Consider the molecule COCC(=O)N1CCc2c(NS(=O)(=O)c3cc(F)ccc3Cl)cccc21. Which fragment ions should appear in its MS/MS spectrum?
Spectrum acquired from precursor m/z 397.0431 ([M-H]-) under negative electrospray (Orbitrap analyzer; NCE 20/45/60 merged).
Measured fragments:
61.9878:18 128.9907:58[C6H3ClF-] 131.0608:9[C8H7N2-] 133.0765:9[C8H9N2-] 144.9855:6 192.9524:29 203.0819:26[C11H11N2O2-] 204.0892:4[C11H12N2O2-] 205.0976:29[C11H13N2O2-] 225.0829:6 397.0431:100[C17H15ClFN2O4S-]
